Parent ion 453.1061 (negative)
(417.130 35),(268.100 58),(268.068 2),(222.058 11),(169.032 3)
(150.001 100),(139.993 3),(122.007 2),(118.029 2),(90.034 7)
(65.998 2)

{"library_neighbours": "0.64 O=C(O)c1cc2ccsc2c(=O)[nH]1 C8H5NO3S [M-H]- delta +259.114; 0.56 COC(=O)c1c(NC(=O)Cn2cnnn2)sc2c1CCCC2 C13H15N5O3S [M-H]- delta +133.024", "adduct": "[M+Cl]-", "neutral_mass": "418.1385", "formula": "C21H26N2O3S2", "smiles": "CCOC(=O)c1c(NC(=S)NCc2ccccc2)sc2c1CC(C)(CC)OC2", "instrument": "Orbitrap ID-X", "collision_energy": "stepped or merged NCE 15/20/60"}
